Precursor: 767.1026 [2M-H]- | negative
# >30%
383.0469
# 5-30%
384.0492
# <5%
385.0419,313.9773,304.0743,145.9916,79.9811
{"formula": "C16H17ClN2O5S", "smiles": "NS(=O)(=O)c1cc(C(=O)Nc2cc(Cl)ccc2OCC2CCC2)co1", "instrument": "Bruker timsTOF Pro 2", "collision_energy": "20/40/60 eV combined", "ccs": "259.0"}
